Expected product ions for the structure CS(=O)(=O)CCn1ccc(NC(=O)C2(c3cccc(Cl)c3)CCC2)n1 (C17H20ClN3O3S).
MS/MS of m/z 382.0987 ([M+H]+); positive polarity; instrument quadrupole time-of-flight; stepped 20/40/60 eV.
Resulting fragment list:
382.100 999 C17H21ClN3O3S+
137.016 309 C8H6Cl+
165.047 308 C10H10Cl+
130.078 209 C10H10+
151.031 182 C9H8Cl+
336.058 148 C15H15ClN3O2S+
129.070 135 C10H9+
190.065 92
115.055 88 C9H7+
125.016 86 C7H6Cl+
354.068 83 C15H17ClN3O3S+
116.062 77 C9H8+
Ion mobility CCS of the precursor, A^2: 192.2
